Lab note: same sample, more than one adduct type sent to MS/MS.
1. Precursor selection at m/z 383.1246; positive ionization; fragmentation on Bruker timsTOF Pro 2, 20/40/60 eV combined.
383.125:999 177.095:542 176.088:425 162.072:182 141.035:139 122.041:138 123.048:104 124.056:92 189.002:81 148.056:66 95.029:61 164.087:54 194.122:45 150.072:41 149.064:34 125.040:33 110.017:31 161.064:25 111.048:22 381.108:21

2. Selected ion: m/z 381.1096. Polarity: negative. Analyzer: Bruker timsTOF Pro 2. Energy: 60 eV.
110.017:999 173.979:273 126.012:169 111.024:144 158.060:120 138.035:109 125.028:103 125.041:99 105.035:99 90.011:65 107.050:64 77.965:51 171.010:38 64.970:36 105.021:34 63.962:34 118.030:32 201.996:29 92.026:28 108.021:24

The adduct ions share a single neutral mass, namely 382.1173 from 383.1246 as [M+H]+, 382.1169 from 381.1096 as [M-H]-.
What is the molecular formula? C18H20F2N2O3S
Fragment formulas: from the [M+H]+ precursor, 189.002 C7H6FO3S+, 164.087 C10H11FN+, 150.072 C9H9FN+, 124.056 C7H7FN+, 95.029 C6H4F+
SMILES: COc1ccc(S(=O)(=O)NCC2CCN(c3ccc(F)cc3)C2)c(F)c1
What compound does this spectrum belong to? 2-fluoro-N-{[1-(4-fluorophenyl)pyrrolidin-3-yl]methyl}-4-methoxybenzene-1-sulfonamide
